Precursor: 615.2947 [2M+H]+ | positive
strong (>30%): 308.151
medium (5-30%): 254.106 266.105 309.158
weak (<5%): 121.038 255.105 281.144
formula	C17H17N5O
smiles	O=C(Nc1ccc2nc[nH]c2c1)c1ccc(NCC2CC2)nc1
instrument	Bruker timsTOF Pro 2
collision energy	40 eV
ccs	262.4
